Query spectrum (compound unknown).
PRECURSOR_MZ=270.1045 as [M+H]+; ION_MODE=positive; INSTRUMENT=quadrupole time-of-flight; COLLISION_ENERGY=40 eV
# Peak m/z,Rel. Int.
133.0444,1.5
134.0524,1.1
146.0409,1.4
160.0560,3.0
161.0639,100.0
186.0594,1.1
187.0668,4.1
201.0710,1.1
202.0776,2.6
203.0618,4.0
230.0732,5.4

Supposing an [M+H]+ ion, M works out to 270.1045 - 1.0073 = 269.0972 Da.
Elemental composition C15H12FN3O (+2.9 ppm, RDBE 11), picked from 21 formulas within 10 ppm.
So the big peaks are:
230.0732 C12H9FN3O+, loss of C3H4
161.0639 C10H8FN+, loss of C5H5N2O
160.0560 C10H7FN+, loss of C5H6N2O
Pieces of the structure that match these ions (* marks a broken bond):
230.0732 *c1noc(-c2cc(C)nc3cc(F)ccc23)n1
161.0639 *c1cc(C)nc2cc(F)ccc12
160.0560 *c1cc(C)nc2cc(F)ccc12
The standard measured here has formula C15H12FN3O and structure Cc1cc(-c2nc(C3CC3)no2)c2ccc(F)cc2n1.
